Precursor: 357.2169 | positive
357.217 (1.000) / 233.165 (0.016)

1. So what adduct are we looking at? [M+H]+
2. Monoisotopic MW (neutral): 356.2100
3. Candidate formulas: C21H28N2O3 (-1.0 ppm), C14H34ClN4O2P (-3.3 ppm), C18H29FN2O4 (-4.2 ppm); 19 CHNOPSFCl formulas within 5 ppm
4. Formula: C21H28N2O3
5. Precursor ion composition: C21H29N2O3+
6. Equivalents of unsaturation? 9
7. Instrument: Orbitrap ID-X
8. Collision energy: 20% (normalized)
